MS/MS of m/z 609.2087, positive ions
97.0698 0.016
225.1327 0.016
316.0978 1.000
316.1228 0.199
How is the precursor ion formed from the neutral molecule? [2M+Na]+. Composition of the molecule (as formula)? C13H13F2N5O. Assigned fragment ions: 316.0978 C13H13F2N5NaO+. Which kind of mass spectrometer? Bruker timsTOF Pro 2. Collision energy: 40 eV. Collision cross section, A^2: 229.8.
